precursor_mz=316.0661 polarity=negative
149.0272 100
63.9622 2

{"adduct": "[M-H]-", "candidate_formulas": "C13H16FNO5S (+0.2 ppm), C11H10F3N5O3 (-0.6 ppm), C10H21Cl2N3O2S (+0.7 ppm), C9H21ClN3O3PS (+1.3 ppm); 28 CHNOPSFCl formulas within 5 ppm", "formula": "C13H16FNO5S", "fragments": "149.0272 C5H9O3S-", "groups": "carboxylic acid, sulfonamide, benzene ring, aryl fluoride", "smiles": "O=C(O)C(NS(=O)(=O)CC1CCOC1)c1ccccc1F", "instrument": "Orbitrap ID-X", "collision_energy": "NCE 15%"}
